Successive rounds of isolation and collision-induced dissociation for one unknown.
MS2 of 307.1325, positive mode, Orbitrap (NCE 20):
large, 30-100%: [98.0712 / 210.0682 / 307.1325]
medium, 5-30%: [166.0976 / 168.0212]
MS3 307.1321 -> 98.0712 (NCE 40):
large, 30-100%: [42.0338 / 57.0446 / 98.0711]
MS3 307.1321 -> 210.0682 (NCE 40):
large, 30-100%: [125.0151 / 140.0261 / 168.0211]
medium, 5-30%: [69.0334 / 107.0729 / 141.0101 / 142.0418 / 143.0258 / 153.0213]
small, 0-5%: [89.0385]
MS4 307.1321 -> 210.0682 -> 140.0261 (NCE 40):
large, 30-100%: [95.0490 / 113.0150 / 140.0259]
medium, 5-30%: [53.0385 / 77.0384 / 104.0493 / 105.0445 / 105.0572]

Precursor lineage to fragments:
C15H20ClN4O+ -(C11H12ClNO)-> C4H8N3+
C15H20ClN4O+ -(C4H7N3)-> C11H13ClNO+ -(C4H6O)-> C7H7ClN+
1. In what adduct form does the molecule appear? [M+H]+
2. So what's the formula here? C15H19ClN4O
3. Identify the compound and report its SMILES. Cc1nc(C)n(C(C)CC(=O)Nc2cc(Cl)ccc2C)n1
